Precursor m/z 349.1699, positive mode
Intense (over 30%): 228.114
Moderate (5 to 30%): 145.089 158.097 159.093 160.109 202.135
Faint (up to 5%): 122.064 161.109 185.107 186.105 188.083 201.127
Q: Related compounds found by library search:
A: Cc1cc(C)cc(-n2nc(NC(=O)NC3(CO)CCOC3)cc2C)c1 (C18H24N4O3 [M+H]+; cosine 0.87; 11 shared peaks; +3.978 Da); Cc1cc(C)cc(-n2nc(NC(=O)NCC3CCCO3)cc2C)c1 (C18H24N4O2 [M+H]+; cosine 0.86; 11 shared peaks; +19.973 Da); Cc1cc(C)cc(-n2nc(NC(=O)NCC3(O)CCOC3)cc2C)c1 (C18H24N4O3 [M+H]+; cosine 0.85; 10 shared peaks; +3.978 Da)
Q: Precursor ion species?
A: [M+H]+
Q: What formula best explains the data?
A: C17H24N4O2S
Q: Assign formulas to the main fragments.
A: 228.114 C13H14N3O+; 202.135 C12H16N3+; 122.064 C4H12NOS+
Q: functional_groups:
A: urea; benzene ring; pyrazole
Q: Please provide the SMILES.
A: Cc1cc(C)cc(-n2nc(NC(=O)NC(C)CS(C)=O)cc2C)c1
Q: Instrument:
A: Bruker timsTOF Pro 2
Q: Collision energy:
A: 40 eV
Q: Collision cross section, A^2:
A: 190.7
